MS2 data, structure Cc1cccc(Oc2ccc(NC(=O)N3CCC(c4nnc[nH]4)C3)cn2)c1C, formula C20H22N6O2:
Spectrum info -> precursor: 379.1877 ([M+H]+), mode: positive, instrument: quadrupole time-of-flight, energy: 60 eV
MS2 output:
# major (> 30 %)
77.040 79.055 103.055 105.070 122.072 241.098
# moderate (5–30 %)
78.035 91.055 95.061 107.024 110.072 119.025 137.035 139.099 198.081 208.064
CCS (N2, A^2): 202.8
